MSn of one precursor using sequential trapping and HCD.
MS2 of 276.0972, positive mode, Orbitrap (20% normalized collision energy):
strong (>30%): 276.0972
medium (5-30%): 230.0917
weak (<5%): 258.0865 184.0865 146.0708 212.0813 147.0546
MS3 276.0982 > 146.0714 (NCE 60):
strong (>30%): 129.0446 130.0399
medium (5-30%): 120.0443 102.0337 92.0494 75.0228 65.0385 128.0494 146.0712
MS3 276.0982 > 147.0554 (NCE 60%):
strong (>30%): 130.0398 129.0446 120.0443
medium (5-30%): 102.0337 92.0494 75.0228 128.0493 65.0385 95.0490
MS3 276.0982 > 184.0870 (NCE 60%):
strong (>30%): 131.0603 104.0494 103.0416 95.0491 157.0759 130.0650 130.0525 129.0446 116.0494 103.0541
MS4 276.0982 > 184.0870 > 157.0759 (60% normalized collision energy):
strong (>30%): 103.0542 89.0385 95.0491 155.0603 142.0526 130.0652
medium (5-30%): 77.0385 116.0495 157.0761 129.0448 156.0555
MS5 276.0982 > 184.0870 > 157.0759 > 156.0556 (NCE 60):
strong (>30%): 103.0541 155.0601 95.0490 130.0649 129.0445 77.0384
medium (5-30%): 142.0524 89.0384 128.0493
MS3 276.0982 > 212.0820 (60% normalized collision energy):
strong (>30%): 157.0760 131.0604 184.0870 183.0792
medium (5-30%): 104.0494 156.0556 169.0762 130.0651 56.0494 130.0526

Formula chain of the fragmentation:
C13H14N3O4+ -(C5H6O4)-> C8H8N3+
C13H14N3O4+ -(C2H4O4)-> C11H10N3+ -(CHN)-> C10H9N2+
C13H14N3O4+ -(CH4O3)-> C12H10N3O+
Precursor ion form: [M+H]+. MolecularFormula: C13H13N3O4. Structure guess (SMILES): O=C(O)CCC(Nc1ncnc2ccccc12)C(=O)O.
